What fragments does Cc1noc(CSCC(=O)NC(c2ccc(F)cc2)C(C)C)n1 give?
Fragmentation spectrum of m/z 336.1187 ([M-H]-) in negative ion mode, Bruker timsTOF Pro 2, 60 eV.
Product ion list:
intense: m/z 102.003 112.982 [C3HN2OS-]
moderate: m/z 84.986 [C2HN2S-] 84.999 [C3H3NS-] 85.981 95.029 96.025 97.040 [C4H5N2O-]
faint: m/z 176.050 135.062 [C9H8F-] 95.031 [C6H4F-]
CCS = 174.4
